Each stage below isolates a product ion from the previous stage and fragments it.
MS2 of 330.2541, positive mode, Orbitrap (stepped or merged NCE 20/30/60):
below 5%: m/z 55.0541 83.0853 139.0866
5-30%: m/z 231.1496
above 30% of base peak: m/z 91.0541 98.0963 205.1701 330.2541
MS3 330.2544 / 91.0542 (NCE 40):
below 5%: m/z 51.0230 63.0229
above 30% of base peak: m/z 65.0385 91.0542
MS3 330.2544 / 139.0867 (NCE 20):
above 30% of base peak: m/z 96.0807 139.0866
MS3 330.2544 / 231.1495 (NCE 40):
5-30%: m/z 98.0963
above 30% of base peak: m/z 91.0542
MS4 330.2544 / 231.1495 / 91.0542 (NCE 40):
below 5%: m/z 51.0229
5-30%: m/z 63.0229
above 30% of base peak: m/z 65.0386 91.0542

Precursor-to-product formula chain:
C20H32N3O+, minus C13H25N3O gives C7H7+
C20H32N3O+, minus C13H21N gives C7H11N2O+
C20H32N3O+, minus C6H13N gives C14H19N2O+, minus C7H12N2O gives C7H7+
{"adduct": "[M+H]+", "formula": "C20H31N3O", "smiles": "O=C(NC1CCCCC1)N(Cc1ccccc1)CC1CCNCC1"}
